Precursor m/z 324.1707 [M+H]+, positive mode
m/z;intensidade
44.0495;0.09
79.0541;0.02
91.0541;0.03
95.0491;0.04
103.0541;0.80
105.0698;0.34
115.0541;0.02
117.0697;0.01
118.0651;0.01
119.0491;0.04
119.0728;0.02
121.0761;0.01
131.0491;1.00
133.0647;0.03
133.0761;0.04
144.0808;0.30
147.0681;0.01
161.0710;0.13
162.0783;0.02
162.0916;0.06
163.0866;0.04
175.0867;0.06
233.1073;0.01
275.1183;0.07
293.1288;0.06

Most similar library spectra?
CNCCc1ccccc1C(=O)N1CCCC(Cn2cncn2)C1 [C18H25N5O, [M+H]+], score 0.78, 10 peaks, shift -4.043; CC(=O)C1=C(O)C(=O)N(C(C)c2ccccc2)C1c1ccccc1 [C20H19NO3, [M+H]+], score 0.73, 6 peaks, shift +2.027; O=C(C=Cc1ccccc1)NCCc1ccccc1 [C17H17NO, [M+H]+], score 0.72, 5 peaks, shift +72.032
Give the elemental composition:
C19H21N3O2
Give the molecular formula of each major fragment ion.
161.0710 C9H9N2O+, 144.0808 C10H10N+, 131.0491 C9H7O+, 105.0698 C8H9+, 103.0541 C8H7+
Unsaturation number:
11
Structure, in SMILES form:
CNCCc1ccccc1C(=O)Nc1ccc2c(c1)CCC(=O)N2
Instrument:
Orbitrap ID-X
Energy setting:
NCE 60
